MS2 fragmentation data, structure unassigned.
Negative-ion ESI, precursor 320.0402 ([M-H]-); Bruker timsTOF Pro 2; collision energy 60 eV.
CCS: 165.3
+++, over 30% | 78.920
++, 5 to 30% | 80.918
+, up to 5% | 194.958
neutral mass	321.0477
fragments	78.920 Br-
formula	C14H16BrN3O
smiles	CNC(=O)C1CCCC1Nc1ccc(Br)cc1C#N
